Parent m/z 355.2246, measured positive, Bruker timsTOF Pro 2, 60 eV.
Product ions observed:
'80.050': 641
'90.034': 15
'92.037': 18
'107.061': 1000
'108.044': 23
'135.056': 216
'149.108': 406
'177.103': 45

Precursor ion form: [M+H]+. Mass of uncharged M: 354.2168. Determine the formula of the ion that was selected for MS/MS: C19H27N6O+. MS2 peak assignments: 177.103 C10H13N2O+, 149.108 C9H13N2+, 135.056 C7H7N2O+, 107.061 C6H7N2+, 80.050 C5H6N+. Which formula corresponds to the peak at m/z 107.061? C6H7N2+. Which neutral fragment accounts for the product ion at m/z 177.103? C9H14N4. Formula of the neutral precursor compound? C19H26N6O. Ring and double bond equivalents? 10. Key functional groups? amide, aniline nitrogen, piperidine, pyrazole, pyrimidine. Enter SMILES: Nc1nccc(C2CCCN(C(=O)c3cnn(CCC)c3C3CC3)C2)n1.
